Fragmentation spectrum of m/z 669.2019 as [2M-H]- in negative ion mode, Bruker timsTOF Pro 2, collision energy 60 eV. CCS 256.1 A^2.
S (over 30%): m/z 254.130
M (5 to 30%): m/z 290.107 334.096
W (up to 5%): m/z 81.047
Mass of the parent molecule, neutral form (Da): 335.1037
Neutral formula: C16H18ClN3O3
Unsaturation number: 9
Can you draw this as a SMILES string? Cc1c(C(=O)Nc2ccc(Cl)c(C(=O)O)c2)cnn1C(C)(C)C
